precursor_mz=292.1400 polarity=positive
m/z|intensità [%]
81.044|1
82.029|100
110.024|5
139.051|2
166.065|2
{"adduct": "[M+H]+", "candidate_formulas": "C13H17N5O3 (-1.4 ppm), C8H17F4N5O2 (+3.0 ppm), C9H21N7S2 (+9.4 ppm); 18 CHNOPSFCl formulas within 10 ppm", "formula": "C13H17N5O3", "precursor_ion": "C13H18N5O3+", "smiles": "CC(Cn1cccn1)NC(=O)Cn1ccc(=O)n(C)c1=O", "instrument": "Bruker timsTOF Pro 2", "collision_energy": "60 eV", "ccs": "162.7"}
